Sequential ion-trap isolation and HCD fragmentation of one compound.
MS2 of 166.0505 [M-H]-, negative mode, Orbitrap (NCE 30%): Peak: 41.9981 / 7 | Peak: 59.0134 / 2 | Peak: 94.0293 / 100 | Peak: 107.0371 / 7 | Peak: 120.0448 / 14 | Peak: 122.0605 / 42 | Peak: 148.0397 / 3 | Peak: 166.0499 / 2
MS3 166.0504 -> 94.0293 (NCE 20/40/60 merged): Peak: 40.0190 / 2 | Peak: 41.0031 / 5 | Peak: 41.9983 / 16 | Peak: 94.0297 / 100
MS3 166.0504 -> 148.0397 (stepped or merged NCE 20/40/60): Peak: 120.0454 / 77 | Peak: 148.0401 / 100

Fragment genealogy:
C8H8NO3- -(C3H4O2)-> C5H4NO-
C8H8NO3- -(H2O)-> C8H6NO2-
1. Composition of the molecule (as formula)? C8H9NO3
2. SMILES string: O=C(O)CCc1ccc(=O)[nH]c1
